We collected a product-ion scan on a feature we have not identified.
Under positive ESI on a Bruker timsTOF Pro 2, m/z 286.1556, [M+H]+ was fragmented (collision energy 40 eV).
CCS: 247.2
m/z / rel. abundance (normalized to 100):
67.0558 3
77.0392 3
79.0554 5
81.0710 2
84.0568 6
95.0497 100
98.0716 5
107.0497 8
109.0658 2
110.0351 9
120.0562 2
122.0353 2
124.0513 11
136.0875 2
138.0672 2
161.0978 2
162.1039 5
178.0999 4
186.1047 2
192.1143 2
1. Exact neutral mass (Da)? 285.1477
2. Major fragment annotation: 124.0513 C5H6N3O+; 110.0351 C4H4N3O+; 95.0497 C6H7O+
3. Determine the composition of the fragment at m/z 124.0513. C5H6N3O+
4. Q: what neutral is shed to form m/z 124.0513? C11H14O
5. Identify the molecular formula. C16H19N3O2
6. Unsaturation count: 9
7. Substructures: amide; furan; pyrazole
8. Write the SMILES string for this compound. Cc1ccc(Cn2nccc2NC(=O)CC2C=CCC2)o1
